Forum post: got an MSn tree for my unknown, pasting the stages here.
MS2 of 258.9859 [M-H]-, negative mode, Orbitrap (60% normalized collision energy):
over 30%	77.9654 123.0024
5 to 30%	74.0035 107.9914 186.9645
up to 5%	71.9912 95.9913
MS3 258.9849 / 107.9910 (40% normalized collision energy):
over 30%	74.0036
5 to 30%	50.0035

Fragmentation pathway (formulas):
C8H7N2O4S2-, minus C3H5NO4S gives C5H2NS-
Question: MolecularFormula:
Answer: C8H8N2O4S2
Question: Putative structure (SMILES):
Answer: N#Cc1sccc1S(=O)(=O)NCCC(=O)O
